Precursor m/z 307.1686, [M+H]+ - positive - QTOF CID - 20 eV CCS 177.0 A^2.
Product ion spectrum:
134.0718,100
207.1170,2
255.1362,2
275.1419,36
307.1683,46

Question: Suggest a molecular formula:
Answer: C14H19FN6O
Question: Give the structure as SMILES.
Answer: CCc1ncnc(NC2CCc3nc(COC)nn3C2)c1F
Question: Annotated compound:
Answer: 6-ethyl-5-fluoro-N-[2-(methoxymethyl)-5H,6H,7H,8H-[1,2,4]triazolo[1,5-a]pyridin-6-yl]pyrimidin-4-amine
